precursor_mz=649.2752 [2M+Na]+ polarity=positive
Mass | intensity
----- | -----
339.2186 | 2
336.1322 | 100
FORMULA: C17H19N3O3
FRAGMENTS: 336.1322 C17H19N3NaO3+
RDBE: 10
INSTRUMENT: Bruker timsTOF Pro 2
COLLISION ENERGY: 20 eV
CCS: 250.9
